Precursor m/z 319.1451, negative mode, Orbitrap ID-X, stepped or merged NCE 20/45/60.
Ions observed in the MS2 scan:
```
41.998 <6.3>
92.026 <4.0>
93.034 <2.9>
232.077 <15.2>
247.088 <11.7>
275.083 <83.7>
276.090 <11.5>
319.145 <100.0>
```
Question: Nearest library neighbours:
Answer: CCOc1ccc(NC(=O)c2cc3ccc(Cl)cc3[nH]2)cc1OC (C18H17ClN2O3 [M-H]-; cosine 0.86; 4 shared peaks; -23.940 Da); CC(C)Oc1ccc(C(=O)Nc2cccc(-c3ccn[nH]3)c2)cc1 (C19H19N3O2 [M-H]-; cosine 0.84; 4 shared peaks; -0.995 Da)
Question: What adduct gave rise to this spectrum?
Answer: [M-H]-
Question: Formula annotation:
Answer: C20H20N2O2
Question: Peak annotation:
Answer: 275.083 C17H11N2O2-, 247.088 C16H11N2O-, 232.077 C16H10NO-
Question: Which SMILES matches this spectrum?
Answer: Cc1ccc2c(NC(=O)c3ccc(OC(C)C)cc3)cccc2n1
